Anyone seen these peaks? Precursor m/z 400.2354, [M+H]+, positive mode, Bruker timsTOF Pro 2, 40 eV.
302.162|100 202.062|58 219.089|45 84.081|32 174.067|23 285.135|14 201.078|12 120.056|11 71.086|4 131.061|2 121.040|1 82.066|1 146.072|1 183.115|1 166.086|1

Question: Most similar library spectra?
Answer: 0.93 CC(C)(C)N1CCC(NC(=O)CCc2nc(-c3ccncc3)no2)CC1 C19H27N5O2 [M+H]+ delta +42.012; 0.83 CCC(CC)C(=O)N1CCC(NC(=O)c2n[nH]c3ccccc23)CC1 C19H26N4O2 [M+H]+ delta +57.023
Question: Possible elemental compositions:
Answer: C14H35ClN7O2P (+0.7 ppm), C21H29N5O3 (+2.7 ppm), C16H29F4N5O2 (+6.0 ppm), C26H29N3O (-7.4 ppm); 53 CHNOPSFCl formulas within 10 ppm
Question: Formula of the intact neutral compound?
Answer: C21H29N5O3
Question: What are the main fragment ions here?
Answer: 302.162 C15H20N5O2+, 285.135 C15H17N4O2+, 219.089 C10H11N4O2+, 202.062 C10H8N3O2+, 201.078 C10H9N4O+, 174.067 C9H8N3O+, 120.056 C6H6N3+, 84.081 C5H10N+
Question: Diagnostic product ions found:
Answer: 84.081 = tetrahydropyridinium (piperidine type)
Question: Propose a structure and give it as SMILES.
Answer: CCC(CC)C(=O)N1CCC(NC(=O)CCc2nc(-c3ccncc3)no2)CC1
